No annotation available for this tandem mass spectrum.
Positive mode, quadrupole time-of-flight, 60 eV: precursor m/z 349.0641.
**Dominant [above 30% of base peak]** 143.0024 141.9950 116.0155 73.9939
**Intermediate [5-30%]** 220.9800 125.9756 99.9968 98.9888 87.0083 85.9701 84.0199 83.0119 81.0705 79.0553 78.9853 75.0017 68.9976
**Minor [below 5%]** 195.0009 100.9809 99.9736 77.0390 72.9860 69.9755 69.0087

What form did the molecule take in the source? [M+H]+
Write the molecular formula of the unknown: C11H16N4O5S2
Name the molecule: 2-cyclopentyl-2-[(5-methanesulfonamido-1,3,4-thiadiazol-2-yl)carbamoyl]acetic acid
Candidate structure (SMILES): CS(=O)(=O)Nc1nnc(NC(=O)C(C(=O)O)C2CCCC2)s1
